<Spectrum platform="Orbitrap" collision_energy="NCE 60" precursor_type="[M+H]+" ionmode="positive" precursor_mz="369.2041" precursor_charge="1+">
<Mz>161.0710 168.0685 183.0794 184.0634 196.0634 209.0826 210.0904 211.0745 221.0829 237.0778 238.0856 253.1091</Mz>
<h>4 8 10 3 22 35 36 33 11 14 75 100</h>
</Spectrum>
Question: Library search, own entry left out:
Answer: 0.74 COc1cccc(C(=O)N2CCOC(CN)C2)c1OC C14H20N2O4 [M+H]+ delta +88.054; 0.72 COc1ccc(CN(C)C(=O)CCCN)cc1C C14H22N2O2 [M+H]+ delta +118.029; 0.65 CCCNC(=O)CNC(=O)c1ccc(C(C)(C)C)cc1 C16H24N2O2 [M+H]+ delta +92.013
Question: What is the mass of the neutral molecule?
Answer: 368.1961
Question: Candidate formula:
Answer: C19H24N6O2
Question: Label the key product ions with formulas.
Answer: 253.1091 C14H13N4O+; 237.0778 C13H9N4O+; 221.0829 C13H9N4+; 209.0826 C12H9N4+
Question: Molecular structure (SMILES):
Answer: COc1cccc(Nc2ncnn3ccc(CN4CCC(N)C(O)C4)c23)c1
